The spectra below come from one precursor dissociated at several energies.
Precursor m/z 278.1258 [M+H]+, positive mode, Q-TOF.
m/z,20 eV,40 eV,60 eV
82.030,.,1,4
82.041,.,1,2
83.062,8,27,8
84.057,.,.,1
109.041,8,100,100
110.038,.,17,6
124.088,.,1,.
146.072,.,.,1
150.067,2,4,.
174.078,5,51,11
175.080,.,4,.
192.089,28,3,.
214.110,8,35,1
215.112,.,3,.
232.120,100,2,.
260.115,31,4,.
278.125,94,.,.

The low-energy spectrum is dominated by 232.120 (C11H14N5O+), the high-energy spectrum by 109.041 (C5H5N2O+).
Q: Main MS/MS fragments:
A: 260.115 C12H14N5O2+; 232.120 C11H14N5O+; 214.110 C11H12N5+; 192.089 C8H10N5O+; 174.078 C8H8N5+; 109.041 C5H5N2O+; 83.062 C4H7N2+
Q: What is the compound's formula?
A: C12H15N5O3
Q: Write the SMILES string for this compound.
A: Cn1cc(C(=O)Nc2ccn(C(C)(C)C(=O)O)n2)cn1
Q: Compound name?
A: 2-methyl-2-[3-(1-methyl-1H-pyrazole-4-amido)-1H-pyrazol-1-yl]propanoic acid
